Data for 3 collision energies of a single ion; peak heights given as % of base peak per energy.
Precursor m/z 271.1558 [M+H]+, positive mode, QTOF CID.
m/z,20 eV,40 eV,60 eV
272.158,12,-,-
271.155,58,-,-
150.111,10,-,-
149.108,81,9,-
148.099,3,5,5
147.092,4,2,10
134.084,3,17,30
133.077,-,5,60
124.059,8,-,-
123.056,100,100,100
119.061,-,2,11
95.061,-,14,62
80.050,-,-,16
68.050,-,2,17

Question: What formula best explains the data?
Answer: C15H18N4O
Question: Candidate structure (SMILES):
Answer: CCc1nc(C(=O)N2CCN(C)c3ccccc32)c[nH]1
Question: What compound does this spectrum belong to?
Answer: 1-(2-ethyl-1H-imidazole-4-carbonyl)-4-methyl-1,2,3,4-tetrahydroquinoxaline
